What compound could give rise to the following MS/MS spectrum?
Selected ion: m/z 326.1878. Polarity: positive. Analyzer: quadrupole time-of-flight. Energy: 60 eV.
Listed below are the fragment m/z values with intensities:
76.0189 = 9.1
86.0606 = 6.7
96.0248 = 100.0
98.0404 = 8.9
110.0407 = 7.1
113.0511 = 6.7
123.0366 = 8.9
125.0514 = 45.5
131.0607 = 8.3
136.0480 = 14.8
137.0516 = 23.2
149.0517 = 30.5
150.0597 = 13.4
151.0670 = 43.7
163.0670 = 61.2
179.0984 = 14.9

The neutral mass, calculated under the [M+H]+ assumption, is 326.1878 - 1.0073 = 325.1805 Da.
Accurate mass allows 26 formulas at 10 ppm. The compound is C16H24FN3O3 (+1.1 ppm, 6 rings plus double bonds).
The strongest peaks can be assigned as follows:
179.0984 C10H12FN2+, loss of C6H13NO3
163.0670 C9H8FN2+, loss of C7H17NO3
151.0670 C8H8FN2+, loss of C8H17NO3
150.0597 C8H7FN2+, loss of C8H18NO3
149.0517 C8H6FN2+, loss of C8H19NO3
137.0516 C7H6FN2+, loss of C9H19NO3
125.0514 C6H6FN2+, loss of C10H19NO3
123.0366 C6H4FN2+, loss of C10H21NO3
96.0248 C5H3FN+, loss of C11H22N2O3
Here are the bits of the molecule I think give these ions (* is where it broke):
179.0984 *CN(CC(*)(C)C)c1ccc(F)cn1
163.0670 *N(CC(*)(C)C)c1ccc(F)cn1
137.0516 *CN(C*)c1ccc(F)cn1
96.0248 *c1ccc(F)cn1
Formula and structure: C16H24FN3O3; CN(C)C(=O)COCC1CN(c2ccc(F)cn2)CC(C)(C)O1
